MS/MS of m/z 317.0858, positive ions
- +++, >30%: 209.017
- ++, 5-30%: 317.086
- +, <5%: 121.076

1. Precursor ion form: [M+H]+
2. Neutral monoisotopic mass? 316.0779
3. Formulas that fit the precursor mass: C17H14ClFN2O (+2.1 ppm), C8H10F2N10S (+2.1 ppm), C9H13ClN8O3 (-4.4 ppm); 34 CHNOPSFCl formulas within 5 ppm
4. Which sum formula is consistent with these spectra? C17H14ClFN2O
5. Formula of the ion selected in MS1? C17H15ClFN2O+
6. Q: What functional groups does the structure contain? secondary amine; benzene ring; pyridine; furan; aryl fluoride; aryl chloride
7. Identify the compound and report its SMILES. Fc1ccc(-c2ccc(CNCc3ccncc3)o2)cc1Cl
8. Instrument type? Orbitrap ID-X
9. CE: NCE 20%
